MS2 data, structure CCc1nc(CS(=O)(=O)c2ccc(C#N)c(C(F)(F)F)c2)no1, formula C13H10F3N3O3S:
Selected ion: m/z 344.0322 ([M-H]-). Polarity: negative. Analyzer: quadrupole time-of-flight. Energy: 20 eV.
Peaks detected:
peaks <- data.frame(mz_values = c(170.019, 170.023, 171.023, 186.018, 224.043, 224.049, 233.981, 233.984, 280.069),
  intensity_values = c(0.05, 0.07, 0.05, 0.07, 0.47, 0.21, 0.05, 0.37, 1.00))
CCS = 168.2
